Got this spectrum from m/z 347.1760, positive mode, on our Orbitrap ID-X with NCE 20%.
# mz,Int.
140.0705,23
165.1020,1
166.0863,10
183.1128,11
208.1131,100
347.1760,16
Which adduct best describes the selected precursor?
[M+H]+
Computed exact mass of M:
346.1693
Neutral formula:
C19H23FN2O3
Write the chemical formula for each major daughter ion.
208.1131 C12H15FNO+, 183.1128 C9H15N2O2+, 166.0863 C9H12NO2+, 140.0705 C7H10NO2+
Substructures:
amide; methoxy; benzene ring; pyridine; aryl fluoride
What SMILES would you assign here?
COc1cc(C)n(CCNC(=O)CCc2ccc(F)c(C)c2)c(=O)c1
